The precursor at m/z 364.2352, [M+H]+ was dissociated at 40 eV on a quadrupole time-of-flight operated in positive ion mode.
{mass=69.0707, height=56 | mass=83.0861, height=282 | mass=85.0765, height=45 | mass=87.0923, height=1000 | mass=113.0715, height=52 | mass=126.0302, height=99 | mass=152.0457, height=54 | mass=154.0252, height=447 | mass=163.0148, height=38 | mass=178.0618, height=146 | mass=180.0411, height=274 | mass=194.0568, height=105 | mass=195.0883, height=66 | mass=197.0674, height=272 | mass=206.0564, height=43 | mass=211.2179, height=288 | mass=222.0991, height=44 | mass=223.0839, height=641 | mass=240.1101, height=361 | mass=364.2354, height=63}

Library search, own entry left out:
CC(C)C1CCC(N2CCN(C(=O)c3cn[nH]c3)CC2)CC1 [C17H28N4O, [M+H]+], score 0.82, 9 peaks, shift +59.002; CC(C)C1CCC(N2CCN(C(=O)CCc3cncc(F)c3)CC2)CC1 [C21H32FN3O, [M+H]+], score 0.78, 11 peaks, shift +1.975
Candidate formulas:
C15H30FN5O4 (-0.7 ppm), C18H29N5O3 (+2.4 ppm), C16H26FN9 (-4.4 ppm), C12H30N9O2P (+5.3 ppm), C18H32ClF2N3 (+7.3 ppm); 20 CHNOPSFCl formulas within 10 ppm
Based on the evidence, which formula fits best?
C18H29N5O3
Write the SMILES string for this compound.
CC(C)C1CCC(N2CCN(C(=O)c3[nH]c(=O)[nH]c(=O)c3N)CC2)CC1
